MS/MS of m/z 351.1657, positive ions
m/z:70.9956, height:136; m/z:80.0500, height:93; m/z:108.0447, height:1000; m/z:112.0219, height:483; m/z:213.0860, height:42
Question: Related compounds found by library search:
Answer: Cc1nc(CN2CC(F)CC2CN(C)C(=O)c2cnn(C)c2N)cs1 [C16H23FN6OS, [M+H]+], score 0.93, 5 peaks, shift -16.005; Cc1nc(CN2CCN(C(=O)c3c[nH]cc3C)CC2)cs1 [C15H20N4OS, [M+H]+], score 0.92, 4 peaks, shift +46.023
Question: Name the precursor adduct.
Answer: [M+H]+
Question: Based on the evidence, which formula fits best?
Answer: C17H23FN4OS
Question: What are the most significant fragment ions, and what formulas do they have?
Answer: 112.0219 C5H6NS+; 108.0447 C6H6NO+; 80.0500 C5H6N+
Question: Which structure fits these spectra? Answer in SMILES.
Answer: Cc1nc(CN2CC(F)CC2CN(C)C(=O)c2cc[nH]c2C)cs1
Question: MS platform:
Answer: Bruker timsTOF Pro 2
Question: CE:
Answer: 60 eV
Question: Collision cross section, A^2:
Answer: 179.9
